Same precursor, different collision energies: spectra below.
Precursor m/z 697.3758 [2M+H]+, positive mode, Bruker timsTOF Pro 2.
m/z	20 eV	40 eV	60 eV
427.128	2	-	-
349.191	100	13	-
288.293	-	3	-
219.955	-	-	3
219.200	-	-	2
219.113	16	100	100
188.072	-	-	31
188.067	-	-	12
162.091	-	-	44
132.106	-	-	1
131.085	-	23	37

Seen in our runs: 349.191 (C22H25N2O2+) tops the low-energy scan, 219.113 (C12H15N2O2+) tops the high-energy scan.
1. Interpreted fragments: 349.191 C22H25N2O2+; 219.113 C12H15N2O2+; 188.072 C11H10NO2+; 162.091 C10H12NO+; 131.085 C10H11+
2. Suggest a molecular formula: C22H24N2O2
3. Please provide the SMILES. CC(=O)N1CCc2cc(C(=O)N(C)C3CCCc4ccccc43)ccc21
